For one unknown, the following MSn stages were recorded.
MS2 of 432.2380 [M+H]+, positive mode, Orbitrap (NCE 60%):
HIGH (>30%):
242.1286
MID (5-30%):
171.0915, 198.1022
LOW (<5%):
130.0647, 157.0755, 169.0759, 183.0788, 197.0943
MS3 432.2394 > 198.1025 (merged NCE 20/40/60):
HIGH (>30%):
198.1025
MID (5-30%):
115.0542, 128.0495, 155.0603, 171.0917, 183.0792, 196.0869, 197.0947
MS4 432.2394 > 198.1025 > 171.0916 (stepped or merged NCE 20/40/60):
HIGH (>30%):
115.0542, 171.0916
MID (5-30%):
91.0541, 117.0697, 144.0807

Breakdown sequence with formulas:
C25H30N5O2+ -(C13H18N2O2)-> C12H12N3+ -(CHN)-> C11H11N2+
Empirical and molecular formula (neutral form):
C25H29N5O2
Proposed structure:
O=C(Cn1cc(-c2ccccc2)c(N2CCOCC2)n1)N1CCN(c2ccccc2)CC1
